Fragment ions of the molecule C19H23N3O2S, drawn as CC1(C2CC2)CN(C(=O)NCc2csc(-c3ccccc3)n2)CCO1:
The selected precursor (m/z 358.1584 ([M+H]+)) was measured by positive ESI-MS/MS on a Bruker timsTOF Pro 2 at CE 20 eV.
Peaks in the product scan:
strong (>30%): 217.044 358.159
medium (5-30%): 142.123 174.038
Collision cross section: 187.4
